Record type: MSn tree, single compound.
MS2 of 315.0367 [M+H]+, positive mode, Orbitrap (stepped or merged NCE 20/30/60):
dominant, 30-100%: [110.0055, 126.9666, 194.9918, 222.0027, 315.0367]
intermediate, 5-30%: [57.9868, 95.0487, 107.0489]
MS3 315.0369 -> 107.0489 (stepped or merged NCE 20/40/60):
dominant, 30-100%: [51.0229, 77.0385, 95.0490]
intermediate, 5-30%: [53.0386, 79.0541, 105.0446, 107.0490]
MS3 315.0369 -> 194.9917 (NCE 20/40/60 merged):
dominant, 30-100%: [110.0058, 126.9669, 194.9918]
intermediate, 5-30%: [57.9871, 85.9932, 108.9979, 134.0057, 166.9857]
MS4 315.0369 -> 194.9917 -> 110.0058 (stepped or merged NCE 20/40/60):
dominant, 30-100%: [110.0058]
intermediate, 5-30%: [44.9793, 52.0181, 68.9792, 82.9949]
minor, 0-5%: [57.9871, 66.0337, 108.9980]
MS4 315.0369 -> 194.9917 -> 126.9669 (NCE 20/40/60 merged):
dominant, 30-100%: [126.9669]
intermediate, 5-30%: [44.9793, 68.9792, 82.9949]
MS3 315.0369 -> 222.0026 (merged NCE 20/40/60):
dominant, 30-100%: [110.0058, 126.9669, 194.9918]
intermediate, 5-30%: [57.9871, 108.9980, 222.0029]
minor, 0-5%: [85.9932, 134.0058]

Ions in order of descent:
C14H11N4OS2+ -(C7H4N4S2)-> C7H7O+
C14H11N4OS2+ -(C6H5O)-> C8H6N4S2+
1. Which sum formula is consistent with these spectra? C14H10N4OS2
2. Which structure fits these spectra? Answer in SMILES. c1ccc(OCc2nn3c(-c4cccs4)nnc3s2)cc1
